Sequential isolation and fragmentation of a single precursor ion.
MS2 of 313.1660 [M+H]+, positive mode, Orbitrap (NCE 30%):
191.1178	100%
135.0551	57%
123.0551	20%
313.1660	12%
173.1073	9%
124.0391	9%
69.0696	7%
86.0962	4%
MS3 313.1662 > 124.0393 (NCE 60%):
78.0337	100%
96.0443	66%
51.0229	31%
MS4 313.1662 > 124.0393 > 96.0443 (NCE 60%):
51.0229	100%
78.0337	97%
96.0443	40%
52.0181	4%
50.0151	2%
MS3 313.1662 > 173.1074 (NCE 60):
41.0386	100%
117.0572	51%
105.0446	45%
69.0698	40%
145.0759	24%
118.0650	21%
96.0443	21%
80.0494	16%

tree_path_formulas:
C17H21N4O2+ -(C6H8N2O2)-> C11H13N2+
Formula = C17H20N4O2
Smiles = O=C(NCCCCCNC(=O)c1ccccn1)c1ccccn1
